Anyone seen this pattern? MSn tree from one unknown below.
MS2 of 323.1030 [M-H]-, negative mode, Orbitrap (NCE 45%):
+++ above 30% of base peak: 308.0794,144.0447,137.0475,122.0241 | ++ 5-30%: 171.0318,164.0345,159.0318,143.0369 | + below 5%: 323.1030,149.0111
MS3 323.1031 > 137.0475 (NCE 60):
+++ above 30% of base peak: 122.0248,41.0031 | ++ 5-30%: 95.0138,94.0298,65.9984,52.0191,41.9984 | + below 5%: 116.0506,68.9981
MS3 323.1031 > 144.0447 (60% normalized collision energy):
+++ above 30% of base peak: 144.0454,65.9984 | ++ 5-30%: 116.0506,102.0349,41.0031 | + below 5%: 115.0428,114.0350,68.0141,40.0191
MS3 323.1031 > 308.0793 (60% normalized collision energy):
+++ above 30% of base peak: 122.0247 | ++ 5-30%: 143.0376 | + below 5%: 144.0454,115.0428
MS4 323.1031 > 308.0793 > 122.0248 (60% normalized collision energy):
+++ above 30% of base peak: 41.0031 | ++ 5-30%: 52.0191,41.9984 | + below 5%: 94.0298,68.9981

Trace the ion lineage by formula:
C18H15N2O4- -(C11H8NO2)-> C7H7NO2-
C18H15N2O4- -(C9H9NO3)-> C9H6NO-
C18H15N2O4- -(CH3)-> C17H12N2O4-
formula	C18H16N2O4
smiles	O(C)c1ccc(NC(=O)c2c[nH]c3ccccc3c2=O)c(OC)c1
